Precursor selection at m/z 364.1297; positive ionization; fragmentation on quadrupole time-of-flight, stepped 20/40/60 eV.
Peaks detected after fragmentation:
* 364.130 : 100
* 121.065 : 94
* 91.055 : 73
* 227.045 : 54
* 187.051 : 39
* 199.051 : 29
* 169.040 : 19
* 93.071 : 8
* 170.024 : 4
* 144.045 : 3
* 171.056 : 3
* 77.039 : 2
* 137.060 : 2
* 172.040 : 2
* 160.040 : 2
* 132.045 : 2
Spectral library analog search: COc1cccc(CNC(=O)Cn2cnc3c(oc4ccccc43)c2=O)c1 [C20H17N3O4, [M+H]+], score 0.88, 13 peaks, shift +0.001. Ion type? [M+H]+. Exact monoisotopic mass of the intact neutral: 363.1219. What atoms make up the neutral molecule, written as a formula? C20H17N3O4. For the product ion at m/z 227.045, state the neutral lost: C8H11NO. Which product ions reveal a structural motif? 91.055 = benzyl/tropylium; 77.039 = phenyl. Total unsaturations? 14. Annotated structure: COc1ccccc1CNC(=O)Cn1cnc2c(oc3ccccc32)c1=O.
